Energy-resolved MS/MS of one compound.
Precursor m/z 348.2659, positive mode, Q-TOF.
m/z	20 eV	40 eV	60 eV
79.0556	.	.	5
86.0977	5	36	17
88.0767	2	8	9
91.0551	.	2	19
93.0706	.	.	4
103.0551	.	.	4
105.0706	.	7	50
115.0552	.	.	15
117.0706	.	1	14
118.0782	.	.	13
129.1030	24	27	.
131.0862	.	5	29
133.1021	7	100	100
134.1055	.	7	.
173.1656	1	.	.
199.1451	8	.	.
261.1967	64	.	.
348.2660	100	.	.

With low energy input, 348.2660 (C20H34N3O2+) is the prominent product ion; with high energy input, 133.1021 (C10H13+) is.
Adduct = [M+H]+
Fragments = 261.1967 C16H25N2O+; 133.1021 C10H13+; 131.0862 C10H11+; 129.1030 C6H13N2O+; 118.0782 C9H10+; 117.0706 C9H9+; 115.0552 C9H7+; 105.0706 C8H9+
Formula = C20H33N3O2
Smiles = CCC(C)(CNC(=O)NC(C)c1cc(C)ccc1C)N1CCOCC1
